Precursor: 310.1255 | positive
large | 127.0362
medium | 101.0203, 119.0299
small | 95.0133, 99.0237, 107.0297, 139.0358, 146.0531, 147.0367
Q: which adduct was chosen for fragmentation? [M+H]+. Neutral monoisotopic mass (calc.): 309.1176. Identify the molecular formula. C16H17F2NO3. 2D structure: COC(=O)C1(C(=O)NCC2(c3c(F)cccc3F)CC2)CC1. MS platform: Bruker timsTOF Pro 2. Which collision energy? 60 eV. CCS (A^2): 165.9.
